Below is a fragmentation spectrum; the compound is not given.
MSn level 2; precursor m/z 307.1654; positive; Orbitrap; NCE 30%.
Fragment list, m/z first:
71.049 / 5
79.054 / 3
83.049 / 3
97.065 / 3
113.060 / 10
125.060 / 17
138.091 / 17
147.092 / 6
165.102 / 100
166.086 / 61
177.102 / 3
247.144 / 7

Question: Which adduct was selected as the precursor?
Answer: [M+H]+
Question: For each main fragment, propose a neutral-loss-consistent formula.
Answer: 165.102 C9H13N2O+; 125.060 C7H9O2+; 113.060 C6H9O2+
Question: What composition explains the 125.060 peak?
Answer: C7H9O2+
Question: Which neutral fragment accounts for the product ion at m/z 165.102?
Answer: C7H10O3
Question: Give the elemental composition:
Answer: C16H22N2O4
Question: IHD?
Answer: 7
Question: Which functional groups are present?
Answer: carboxylic acid; amide; pyridine
Question: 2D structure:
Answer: CC(C)c1ccc(C(=O)NC2(CC(=O)O)CCOCC2)nc1
